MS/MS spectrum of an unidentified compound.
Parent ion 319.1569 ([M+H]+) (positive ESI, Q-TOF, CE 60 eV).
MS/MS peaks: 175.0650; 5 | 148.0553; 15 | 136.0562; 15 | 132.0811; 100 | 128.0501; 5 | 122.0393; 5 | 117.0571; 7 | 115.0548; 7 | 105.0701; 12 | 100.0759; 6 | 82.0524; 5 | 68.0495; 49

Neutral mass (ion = [M+H]+): 319.1569 - 1.0073 = 318.1496 Da.
38 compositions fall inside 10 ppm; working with C16H19FN4O2 (+1.3 ppm; RDBE 9).
Annotated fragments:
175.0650 C10H8FN2+, loss of C6H12N2O2
100.0759 C5H10NO+, loss of C11H10FN3O
82.0524 C4H6N2+, loss of C12H14FN2O2
68.0495 C4H6N+, loss of C12H14FN3O2
Our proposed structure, COC1CNC(C(=O)Nc2cnn(-c3ccccc3F)c2C)C1, matches the formula C16H19FN4O2.
